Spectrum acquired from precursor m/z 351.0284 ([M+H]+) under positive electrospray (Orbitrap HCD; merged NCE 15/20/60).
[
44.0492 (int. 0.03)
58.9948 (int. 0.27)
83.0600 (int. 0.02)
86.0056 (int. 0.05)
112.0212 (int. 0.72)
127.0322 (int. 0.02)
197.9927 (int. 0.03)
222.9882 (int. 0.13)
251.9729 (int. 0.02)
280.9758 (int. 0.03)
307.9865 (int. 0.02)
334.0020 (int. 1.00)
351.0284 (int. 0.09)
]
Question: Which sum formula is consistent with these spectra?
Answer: C12H10ClF3N4OS
Question: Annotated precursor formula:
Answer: C12H11ClF3N4OS+
Question: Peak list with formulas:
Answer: 334.0020 C12H8ClF3N3OS+, 222.9882 C7H3ClF3N2O+, 112.0212 C5H6NS+, 86.0056 C3H4NS+, 44.0492 C2H6N+
Question: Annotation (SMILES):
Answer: CC(N)c1ncc(C(=O)Nc2cc(C(F)(F)F)c(Cl)cn2)s1
